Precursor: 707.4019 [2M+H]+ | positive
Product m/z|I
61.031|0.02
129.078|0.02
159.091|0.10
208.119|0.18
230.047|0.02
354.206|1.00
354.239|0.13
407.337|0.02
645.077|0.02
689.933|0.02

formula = C18H23N7O
precursor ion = C36H47N14O2+
fragments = 354.206 C18H24N7O+, 208.119 C9H14N5O+, 159.091 C10H11N2+
smiles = CNC(=O)C1Cn2c(C)nnc2CN1CCc1nc2ccccc2n1C
instrument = Bruker timsTOF Pro 2
collision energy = 40 eV
ccs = 259.3
